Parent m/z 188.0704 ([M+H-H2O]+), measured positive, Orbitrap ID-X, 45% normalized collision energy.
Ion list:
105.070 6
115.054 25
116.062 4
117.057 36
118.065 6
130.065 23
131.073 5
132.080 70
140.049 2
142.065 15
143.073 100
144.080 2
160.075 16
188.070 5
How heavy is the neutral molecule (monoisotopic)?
205.0739
MolecularFormula:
C11H11NO3
Hydrogen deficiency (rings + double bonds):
7
SMILES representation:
c1ccc2c(CO)cn(CC(=O)O)c2c1
